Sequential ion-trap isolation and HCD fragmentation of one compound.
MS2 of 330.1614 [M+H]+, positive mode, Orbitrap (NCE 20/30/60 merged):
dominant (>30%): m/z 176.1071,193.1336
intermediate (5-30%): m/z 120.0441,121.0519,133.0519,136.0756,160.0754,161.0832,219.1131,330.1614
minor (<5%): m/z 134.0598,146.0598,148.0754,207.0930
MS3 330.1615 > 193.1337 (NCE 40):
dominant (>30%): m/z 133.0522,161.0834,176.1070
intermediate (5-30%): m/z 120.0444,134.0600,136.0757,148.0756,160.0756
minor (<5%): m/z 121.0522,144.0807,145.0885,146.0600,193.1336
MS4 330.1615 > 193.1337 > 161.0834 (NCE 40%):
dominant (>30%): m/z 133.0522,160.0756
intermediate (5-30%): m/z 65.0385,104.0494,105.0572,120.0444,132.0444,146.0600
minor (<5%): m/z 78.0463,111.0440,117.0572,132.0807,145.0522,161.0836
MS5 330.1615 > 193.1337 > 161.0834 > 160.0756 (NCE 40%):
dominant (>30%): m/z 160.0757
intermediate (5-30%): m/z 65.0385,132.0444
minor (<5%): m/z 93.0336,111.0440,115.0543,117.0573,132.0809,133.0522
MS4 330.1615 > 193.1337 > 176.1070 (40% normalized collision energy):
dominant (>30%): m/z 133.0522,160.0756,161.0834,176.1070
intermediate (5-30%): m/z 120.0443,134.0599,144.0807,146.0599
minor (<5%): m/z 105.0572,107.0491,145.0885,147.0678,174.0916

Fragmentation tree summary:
C18H21FN3O2+ -(C7H4FNO)-> C11H17N2O+ -(CH6N)-> C10H11NO+ -(H)-> C10H10NO+
C18H21FN3O2+ -(C7H4FNO)-> C11H17N2O+ -(H3N)-> C11H14NO+
1. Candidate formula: C18H20FN3O2
2. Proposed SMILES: COc1ccccc1N1CCC(NC(=O)Nc2cccc(F)c2)C1
